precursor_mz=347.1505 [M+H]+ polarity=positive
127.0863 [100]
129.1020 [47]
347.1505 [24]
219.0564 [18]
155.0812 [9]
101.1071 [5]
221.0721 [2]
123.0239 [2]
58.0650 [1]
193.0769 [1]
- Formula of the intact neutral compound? C17H19FN4O3
- Assign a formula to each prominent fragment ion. 219.0564 C11H8FN2O2+, 155.0812 C7H11N2O2+, 129.1020 C6H13N2O+, 127.0863 C6H11N2O+, 101.1071 C5H13N2+
- Annotated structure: Cc1c(NC(=O)N2CC(=O)N(C)C(C)C2)noc1-c1ccccc1F
- Instrument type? Orbitrap ID-X
- Energy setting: 20% (normalized)
